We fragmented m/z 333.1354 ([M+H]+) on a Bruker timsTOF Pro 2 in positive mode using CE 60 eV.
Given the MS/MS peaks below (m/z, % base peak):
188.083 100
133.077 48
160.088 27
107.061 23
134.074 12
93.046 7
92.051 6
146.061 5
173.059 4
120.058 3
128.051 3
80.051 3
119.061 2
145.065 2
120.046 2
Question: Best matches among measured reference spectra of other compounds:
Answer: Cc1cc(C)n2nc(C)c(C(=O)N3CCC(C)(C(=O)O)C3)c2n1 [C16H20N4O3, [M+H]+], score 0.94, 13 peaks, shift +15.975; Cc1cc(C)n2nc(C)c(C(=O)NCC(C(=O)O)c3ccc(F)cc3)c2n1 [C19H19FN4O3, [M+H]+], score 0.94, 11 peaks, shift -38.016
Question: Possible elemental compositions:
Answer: C14H19F3N4S (-0.4 ppm), C9H25N4O5PS (-0.6 ppm), C19H16N4O2 (+2.4 ppm); 66 CHNOPSFCl formulas within 10 ppm
Question: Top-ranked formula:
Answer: C19H16N4O2
Question: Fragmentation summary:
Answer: 188.083 C10H10N3O+, 160.088 C9H10N3+, 146.061 C9H8NO+
Question: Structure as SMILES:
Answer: Cc1cc(C)n2nc(C)c(C(=O)Oc3ccc4ccncc4c3)c2n1
Question: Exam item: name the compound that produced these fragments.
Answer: isoquinolin-7-yl 2,5,7-trimethylpyrazolo[1,5-a]pyrimidine-3-carboxylate
